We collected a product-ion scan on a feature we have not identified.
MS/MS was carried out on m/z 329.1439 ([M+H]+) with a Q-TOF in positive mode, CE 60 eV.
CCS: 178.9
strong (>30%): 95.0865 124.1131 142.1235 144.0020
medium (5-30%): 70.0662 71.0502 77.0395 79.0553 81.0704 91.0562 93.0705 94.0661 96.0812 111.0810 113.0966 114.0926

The [M+H]+ assignment implies a neutral mass of 329.1439 - 1.0073 = 328.1366 Da.
Taking C16H22ClFN2O2 from the 50 candidates at 10 ppm (+3.8 ppm error, RDBE 6).
Interpreting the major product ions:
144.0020 C6H4ClFN+, loss of C10H19NO2
142.1235 C8H16NO+, loss of C8H7ClFNO
124.1131 C8H14N+, loss of C8H9ClFNO2
113.0966 C7H13O+, loss of C9H10ClFN2O
111.0810 C7H11O+, loss of C9H12ClFN2O
96.0812 C6H10N+, loss of C10H13ClFNO2
95.0865 C7H11+, loss of C9H12ClFN2O2
81.0704 C6H9+, loss of C10H14ClFN2O2
70.0662 C4H8N+, loss of C12H15ClFNO2; pyrrolinium (proline/pyrrolidine immonium)
Fragment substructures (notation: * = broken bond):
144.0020 *Nc1ccc(Cl)cc1F
142.1235 *CN1CCCC1(CC)CO
113.0966 *CCCC(*)(CC)CO
111.0810 *CCCC(*)(CC)CO
Taken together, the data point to CCC1(CO)CCCN1CCC(=O)Nc1ccc(Cl)cc1F (C16H22ClFN2O2).
